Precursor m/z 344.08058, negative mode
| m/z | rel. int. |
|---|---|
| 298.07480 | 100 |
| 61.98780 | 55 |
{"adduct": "[M+HCOO]-", "formula": "C16H14ClN3O", "instrument": "Orbitrap ID-X", "collision_energy": "NCE 20"}
